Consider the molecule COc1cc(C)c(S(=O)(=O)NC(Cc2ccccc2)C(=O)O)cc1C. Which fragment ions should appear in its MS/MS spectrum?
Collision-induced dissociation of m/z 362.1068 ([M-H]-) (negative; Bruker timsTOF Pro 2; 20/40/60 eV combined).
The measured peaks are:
Minor [≤ 5 %]	63.963, 136.053, 147.046, 184.020
Intermediate [5–30 %]	120.058, 135.069, 135.082, 214.055
Dominant [> 30 %]	199.043, 362.107
Collision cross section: 187.1
